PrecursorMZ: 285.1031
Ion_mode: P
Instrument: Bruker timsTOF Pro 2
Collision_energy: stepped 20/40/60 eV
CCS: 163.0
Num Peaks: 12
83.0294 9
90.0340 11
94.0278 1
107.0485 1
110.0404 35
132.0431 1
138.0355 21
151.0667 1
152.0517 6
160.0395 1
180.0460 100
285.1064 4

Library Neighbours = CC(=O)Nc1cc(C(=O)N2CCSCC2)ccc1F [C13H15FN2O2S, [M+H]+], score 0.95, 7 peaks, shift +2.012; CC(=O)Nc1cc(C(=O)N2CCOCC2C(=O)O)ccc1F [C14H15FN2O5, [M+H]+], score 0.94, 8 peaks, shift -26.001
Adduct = [M+H-CH3OH]+
Formula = C17H17FN2O3
Fragments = 180.0460 C9H7FNO2+; 152.0517 C8H7FNO+; 138.0355 C7H5FNO+; 110.0404 C6H5FN+; 90.0340 C6H4N+
Smiles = O=C(Nc1ccc(COC)cc1)c1ccc(F)c(NC(C)=O)c1
